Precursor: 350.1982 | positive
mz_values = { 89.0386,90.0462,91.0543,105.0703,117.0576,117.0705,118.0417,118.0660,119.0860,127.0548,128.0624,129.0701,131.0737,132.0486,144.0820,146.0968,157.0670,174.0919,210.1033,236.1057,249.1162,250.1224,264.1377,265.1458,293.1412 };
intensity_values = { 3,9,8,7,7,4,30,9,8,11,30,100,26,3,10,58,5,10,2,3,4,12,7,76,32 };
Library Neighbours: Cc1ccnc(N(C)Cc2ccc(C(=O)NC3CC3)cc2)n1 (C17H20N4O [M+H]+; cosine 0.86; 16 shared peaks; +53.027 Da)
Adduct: [M+H]+
Neutral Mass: 349.1903
Candidate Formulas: C20H23N5O (+1.9 ppm), C11H26F3N5O4 (-7.9 ppm), C18H33Cl2NO (-8.6 ppm), C14H27F4NO4 (+9.5 ppm); 29 CHNOPSFCl formulas within 10 ppm
Formula: C20H23N5O
Fragments: 293.1412 C17H17N4O+, 265.1458 C16H17N4+, 174.0919 C11H12NO+, 146.0968 C10H12N+, 144.0820 C10H10N+, 131.0737 C9H9N+, 118.0660 C8H8N+, 90.0462 C7H6+
Smiles: CCc1nnc(NCc2ccc(C(=O)NC3CC3)cc2)c(C#N)c1CC
Instrument: Bruker timsTOF Pro 2
Collision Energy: 40 eV
Ccs: 197.0
